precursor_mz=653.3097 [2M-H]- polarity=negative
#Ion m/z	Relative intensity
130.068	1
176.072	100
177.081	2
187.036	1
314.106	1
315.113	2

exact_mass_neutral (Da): 327.1583
Chemical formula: C18H21N3O3
Peak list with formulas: 176.072 C10H10NO2-
Which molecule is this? 2-[2-(1,3,5-trimethyl-1H-pyrazol-4-yl)acetyl]-1,2,3,4-tetrahydroisoquinoline-3-carboxylic acid
Assigned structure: Cc1nn(C)c(C)c1CC(=O)N1Cc2ccccc2CC1C(=O)O
MS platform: Bruker timsTOF Pro 2
CE: 60 eV
CCS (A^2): 247.7
